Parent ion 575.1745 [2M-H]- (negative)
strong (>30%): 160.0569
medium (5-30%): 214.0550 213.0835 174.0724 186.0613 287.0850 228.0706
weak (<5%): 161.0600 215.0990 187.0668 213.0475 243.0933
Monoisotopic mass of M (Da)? 288.0910. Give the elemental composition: C15H13FN2O3. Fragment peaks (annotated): 215.0990 C13H12FN2-; 213.0835 C13H10FN2-; 213.0475 C12H6FN2O-; 187.0668 C11H8FN2-; 160.0569 C10H7FN-. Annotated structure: Cc1cc(C(=O)NC2(C(=O)O)CC2)c2ccc(F)cc2n1. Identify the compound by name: 1-(7-fluoro-2-methylquinoline-4-amido)cyclopropane-1-carboxylic acid. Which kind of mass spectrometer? Bruker timsTOF Pro 2. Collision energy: 60 eV. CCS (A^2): 232.4.
